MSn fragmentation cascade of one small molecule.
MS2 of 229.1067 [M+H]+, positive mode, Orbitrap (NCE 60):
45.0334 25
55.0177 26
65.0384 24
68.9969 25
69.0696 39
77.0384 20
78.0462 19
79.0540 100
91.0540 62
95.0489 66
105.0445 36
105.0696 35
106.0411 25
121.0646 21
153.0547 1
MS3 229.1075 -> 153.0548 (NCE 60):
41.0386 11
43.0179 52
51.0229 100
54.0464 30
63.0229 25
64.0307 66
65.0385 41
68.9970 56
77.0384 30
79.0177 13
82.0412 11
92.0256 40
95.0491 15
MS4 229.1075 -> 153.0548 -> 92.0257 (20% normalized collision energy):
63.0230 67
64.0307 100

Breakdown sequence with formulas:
C11H17O5+ -(C3H8O2)-> C8H9O3+ -(C2H5O2)-> C6H4O+
Formula	C11H16O5
Class	Pyranones and derivatives
Smiles	o1c(C(C)C(C)O)c(CO)c(OC)cc1=O
Name	(7S,8R)-(-)-Chlamydospordiol
